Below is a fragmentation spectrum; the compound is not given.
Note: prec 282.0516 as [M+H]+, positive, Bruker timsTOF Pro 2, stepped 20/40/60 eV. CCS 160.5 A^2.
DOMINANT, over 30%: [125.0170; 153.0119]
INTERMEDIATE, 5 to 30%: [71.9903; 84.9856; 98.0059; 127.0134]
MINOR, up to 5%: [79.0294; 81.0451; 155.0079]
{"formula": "C12H9F2N3OS", "smiles": "c1cc(F)c(F)cc1NC(=O)CSc1ncccn1"}
